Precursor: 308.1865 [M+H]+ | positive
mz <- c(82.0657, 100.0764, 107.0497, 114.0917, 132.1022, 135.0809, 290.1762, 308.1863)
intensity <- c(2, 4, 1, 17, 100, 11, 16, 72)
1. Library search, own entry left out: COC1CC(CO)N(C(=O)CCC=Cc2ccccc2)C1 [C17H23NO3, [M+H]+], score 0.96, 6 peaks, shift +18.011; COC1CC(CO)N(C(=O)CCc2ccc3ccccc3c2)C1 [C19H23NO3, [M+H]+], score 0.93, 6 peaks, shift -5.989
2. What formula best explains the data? C17H25NO4
3. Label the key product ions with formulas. 290.1762 C17H24NO3+, 135.0809 C9H11O+, 132.1022 C6H14NO2+, 114.0917 C6H12NO+, 100.0764 C5H10NO+
4. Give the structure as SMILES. CCOc1ccc(CCC(=O)N2CC(OC)CC2CO)cc1
5. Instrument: Bruker timsTOF Pro 2
6. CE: 20 eV
7. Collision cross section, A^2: 170.1
